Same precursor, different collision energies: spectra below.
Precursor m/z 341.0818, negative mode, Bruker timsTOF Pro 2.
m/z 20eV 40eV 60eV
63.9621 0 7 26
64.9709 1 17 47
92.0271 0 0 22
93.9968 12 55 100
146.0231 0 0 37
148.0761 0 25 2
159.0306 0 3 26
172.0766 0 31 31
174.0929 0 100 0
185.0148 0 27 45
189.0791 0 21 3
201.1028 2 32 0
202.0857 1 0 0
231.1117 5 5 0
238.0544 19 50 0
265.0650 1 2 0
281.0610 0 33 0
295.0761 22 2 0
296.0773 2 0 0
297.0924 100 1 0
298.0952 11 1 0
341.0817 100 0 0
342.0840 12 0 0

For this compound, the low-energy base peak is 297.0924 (C13H17N2O4S-) and the high-energy base peak is 93.9968 (CH4NO2S-).
ADDUCT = [M-H]-
FRAGMENTS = 297.0924 C13H17N2O4S-; 295.0761 C13H15N2O4S-; 281.0610 C12H13N2O4S-; 238.0544 C11H12NO3S-; 174.0929 C11H12NO-; 172.0766 C11H10NO-; 93.9968 CH4NO2S-; 64.9709 HO2S-
FORMULA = C14H18N2O6S
SMILES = CNS(=O)(=O)c1cc(C(=O)N(CC(=O)O)C2CC2)ccc1OC
